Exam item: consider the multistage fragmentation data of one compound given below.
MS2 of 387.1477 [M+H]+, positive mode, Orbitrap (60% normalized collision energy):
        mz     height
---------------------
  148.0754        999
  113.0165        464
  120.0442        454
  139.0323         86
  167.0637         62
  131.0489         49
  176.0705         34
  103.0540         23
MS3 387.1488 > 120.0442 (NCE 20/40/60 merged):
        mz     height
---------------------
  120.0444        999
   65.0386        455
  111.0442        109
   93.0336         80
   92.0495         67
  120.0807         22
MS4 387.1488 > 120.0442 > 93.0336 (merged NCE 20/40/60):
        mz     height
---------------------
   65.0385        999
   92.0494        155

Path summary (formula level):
C19H23N4O3S+ -(C12H17N3O2S)-> C7H6NO+ -(CHN)-> C6H5O+
formula	C19H22N4O3S
smiles	CC1Oc2ccccc2N(CC(=O)NC2CCN(c3nccs3)CC2)C1=O
